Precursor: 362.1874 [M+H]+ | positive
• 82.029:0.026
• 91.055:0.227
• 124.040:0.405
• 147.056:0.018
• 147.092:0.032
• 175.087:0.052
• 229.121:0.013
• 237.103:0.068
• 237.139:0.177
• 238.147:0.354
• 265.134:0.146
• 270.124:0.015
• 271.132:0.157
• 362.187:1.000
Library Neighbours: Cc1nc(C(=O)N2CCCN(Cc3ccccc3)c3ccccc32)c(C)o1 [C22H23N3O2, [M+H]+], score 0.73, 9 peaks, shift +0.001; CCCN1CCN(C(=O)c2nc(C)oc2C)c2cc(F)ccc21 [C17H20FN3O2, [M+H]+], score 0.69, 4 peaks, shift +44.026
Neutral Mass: 361.1790
Formula: C22H23N3O2
Smiles: c1(CN2CCCN(C(=O)c3c(C)noc3C)c3ccccc32)ccccc1
Instrument: Bruker timsTOF Pro 2
Collision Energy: 20 eV
Ccs: 181.0
